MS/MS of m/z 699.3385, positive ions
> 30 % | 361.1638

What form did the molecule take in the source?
[2M+Na]+
Neutral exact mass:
338.1743
Chemical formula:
C19H22N4O2
Precursor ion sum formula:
C38H44N8NaO4+
Assign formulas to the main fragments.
361.1638 C19H22N4NaO2+
What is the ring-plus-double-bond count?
11
MS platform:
Bruker timsTOF Pro 2
Which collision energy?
40 eV
Collision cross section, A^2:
271.1
